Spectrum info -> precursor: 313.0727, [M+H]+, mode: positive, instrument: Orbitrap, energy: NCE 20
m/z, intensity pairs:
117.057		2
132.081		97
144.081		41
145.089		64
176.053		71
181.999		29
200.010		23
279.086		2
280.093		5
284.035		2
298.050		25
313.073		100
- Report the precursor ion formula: C13H12F3N4S+
- Major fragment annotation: 298.050 C12H9F3N4S+; 181.999 C4H3F3N3S+; 176.053 C10H10NS+; 144.081 C10H10N+; 132.081 C9H10N+
- Can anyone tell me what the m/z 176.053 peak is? C10H10NS+
- Mass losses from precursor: CH3 (a methyl radical) to 298.050
- Which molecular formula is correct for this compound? C13H11F3N4S
- In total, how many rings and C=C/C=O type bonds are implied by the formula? 9
- Which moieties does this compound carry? thioether, benzene ring, trifluoromethyl
- In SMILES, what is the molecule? Cc1ccc(C2=Nn3c(nnc3C(F)(F)F)SC2)c(C)c1
